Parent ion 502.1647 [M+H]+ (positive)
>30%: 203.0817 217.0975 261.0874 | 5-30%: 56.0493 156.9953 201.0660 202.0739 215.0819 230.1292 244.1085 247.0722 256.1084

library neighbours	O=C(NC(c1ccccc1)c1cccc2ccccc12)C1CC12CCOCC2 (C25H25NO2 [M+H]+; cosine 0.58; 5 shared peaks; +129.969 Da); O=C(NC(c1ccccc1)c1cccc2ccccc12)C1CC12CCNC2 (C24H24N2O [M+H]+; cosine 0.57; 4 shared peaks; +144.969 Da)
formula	C24H27N3O7S
fragments	261.0874 C13H13N2O4+; 244.1085 C13H14N3O2+; 230.1292 C13H16N3O+; 217.0975 C12H13N2O2+; 215.0819 C12H11N2O2+; 203.0817 C11H11N2O2+; 201.0660 C11H9N2O2+; 56.0493 C3H6N+
groups	carboxylic acid, aniline nitrogen, sulfonamide, benzene ring, piperazine
smiles	CC(C)Oc1ccc(S(=O)(=O)N2CCN(c3ccc(-c4ncco4)c(OCC(=O)O)c3)CC2)cc1
name	Asapiprant
instrument	Orbitrap ID-X
collision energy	NCE 60%
